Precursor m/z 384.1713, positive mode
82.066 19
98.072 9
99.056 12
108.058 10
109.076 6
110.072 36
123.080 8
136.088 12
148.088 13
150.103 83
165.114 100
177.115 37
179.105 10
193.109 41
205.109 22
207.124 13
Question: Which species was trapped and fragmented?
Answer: [M+H]+
Question: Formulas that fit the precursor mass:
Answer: C16H31ClFN3S2 (+2.2 ppm), C16H25N5O4S (+3.4 ppm), C12H18F5N9 (+9.1 ppm), C16H28F3N3S2 (-9.5 ppm); 82 CHNOPSFCl formulas within 10 ppm
Question: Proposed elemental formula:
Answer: C16H25N5O4S
Question: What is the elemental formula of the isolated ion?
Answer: C16H26N5O4S+
Question: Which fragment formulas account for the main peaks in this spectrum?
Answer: 205.109 C10H13N4O+, 193.109 C9H13N4O+, 177.115 C9H13N4+, 165.114 C8H13N4+, 150.103 C8H12N3+, 148.088 C8H10N3+, 110.072 C5H8N3+, 82.066 C5H8N+
Question: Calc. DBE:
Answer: 7
Question: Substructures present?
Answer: amide, lactam, sulfonamide, pyrazole
Question: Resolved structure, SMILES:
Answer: Cn1nccc1N1CCCC(N(CC(=O)NCC2CC2)S(C)(=O)=O)C1=O
Question: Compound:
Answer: N-(cyclopropylmethyl)-2-{N-[1-(1-methyl-1H-pyrazol-5-yl)-2-oxopiperidin-3-yl]methanesulfonamido}acetamide
Question: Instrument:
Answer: Bruker timsTOF Pro 2
Question: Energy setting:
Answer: 60 eV
Question: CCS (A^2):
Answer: 188.9
